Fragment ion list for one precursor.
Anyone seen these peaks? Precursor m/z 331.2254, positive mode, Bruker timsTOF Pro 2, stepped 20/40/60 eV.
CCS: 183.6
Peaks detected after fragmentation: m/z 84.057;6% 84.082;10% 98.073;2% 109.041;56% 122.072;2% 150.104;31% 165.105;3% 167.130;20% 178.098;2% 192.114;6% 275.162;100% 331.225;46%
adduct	[M+H]+
precursor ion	C17H27N6O+
fragments	275.162 C13H19N6O+, 192.114 C10H14N3O+, 167.130 C8H15N4+, 150.104 C8H12N3+, 109.041 C5H5N2O+, 84.082 C5H10N+, 84.057 C3H6N3+
neutral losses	C4H8 (butene) to 275.162
formula	C17H26N6O
rdbe	8
groups	amide, piperidine, pyrazole
smiles	Cc1nc(C2CCCCN2C(=O)c2cc(C)n(C(C)(C)C)n2)n[nH]1
